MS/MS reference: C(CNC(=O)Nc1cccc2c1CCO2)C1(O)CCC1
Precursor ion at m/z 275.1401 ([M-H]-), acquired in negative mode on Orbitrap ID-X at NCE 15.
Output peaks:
strong (>30%): 140.0711 [C7H10NO2-]
medium (5-30%): 41.9981 [CNO-] 134.0605 [C8H8NO-]
weak (<5%): 58.0293 [C2H4NO-] 70.0293 [C3H4NO-] 112.0399 [C5H6NO2-] 275.1400 [C15H19N2O3-]
